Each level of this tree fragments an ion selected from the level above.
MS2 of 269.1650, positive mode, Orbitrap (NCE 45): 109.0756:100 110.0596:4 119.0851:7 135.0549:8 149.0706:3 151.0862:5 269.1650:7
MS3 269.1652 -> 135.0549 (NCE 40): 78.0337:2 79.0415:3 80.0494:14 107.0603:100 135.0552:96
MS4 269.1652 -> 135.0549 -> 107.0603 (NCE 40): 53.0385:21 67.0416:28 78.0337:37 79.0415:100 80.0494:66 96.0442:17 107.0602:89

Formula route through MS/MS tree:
C17H21N2O+ -(C10H14)-> C7H7N2O+ -(CO)-> C6H7N2+
Determine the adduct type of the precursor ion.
[M+H]+
Which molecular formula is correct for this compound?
C17H20N2O
Elucidated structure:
Cc1ccncc1NC(=O)CC(C)(C)c1ccccc1
Name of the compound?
3-methyl-N-(4-methylpyridin-3-yl)-3-phenylbutanamide
